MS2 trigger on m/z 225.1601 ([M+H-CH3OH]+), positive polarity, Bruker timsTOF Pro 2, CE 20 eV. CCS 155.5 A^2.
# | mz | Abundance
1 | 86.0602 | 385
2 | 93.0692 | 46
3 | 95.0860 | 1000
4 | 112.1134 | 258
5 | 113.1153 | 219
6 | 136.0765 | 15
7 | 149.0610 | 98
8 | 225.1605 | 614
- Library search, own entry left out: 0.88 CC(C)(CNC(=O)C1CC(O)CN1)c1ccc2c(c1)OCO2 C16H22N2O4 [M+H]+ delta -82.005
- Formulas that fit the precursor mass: C13H24N2O3 (+1.3 ppm), C11H21FN6 (-8.3 ppm), C13H24F4 (-9.3 ppm)
- Neutral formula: C13H24N2O3
- Annotated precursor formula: C12H21N2O2+
- IHD? 3
- Functional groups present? amide; methoxy; secondary amine; morpholine
- Which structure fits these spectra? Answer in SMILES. COC1(C)CC(NC(=O)C2CNCCO2)C1(C)C
